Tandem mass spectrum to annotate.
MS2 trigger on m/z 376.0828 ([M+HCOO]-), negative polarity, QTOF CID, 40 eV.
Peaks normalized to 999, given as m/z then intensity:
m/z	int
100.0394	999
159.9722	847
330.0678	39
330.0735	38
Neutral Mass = 331.0854
Formula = C14H19Cl2N3O2
Smiles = CC(O)CNC(=O)NC1CCN(c2ccc(Cl)cc2Cl)C1
Name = 1-[1-(2,4-dichlorophenyl)pyrrolidin-3-yl]-3-[(2R)-2-hydroxypropyl]urea
